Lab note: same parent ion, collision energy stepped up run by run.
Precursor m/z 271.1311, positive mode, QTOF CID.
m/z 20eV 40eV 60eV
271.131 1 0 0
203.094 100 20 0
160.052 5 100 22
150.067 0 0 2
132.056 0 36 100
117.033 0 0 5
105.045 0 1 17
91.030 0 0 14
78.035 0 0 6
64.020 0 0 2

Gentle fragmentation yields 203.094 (C10H11N4O+) as the main ion, while stronger fragmentation makes 132.056 (C7H6N3+) the main ion.
Precursor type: [M+H]+
Assign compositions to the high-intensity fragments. 203.094 C10H11N4O+, 160.052 C8H6N3O+, 132.056 C7H6N3+, 91.030 C5H3N2+
What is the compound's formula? C13H14N6O
Can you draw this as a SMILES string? Cn1cnc2cc(C(=O)NCCn3ccnc3)cnc21
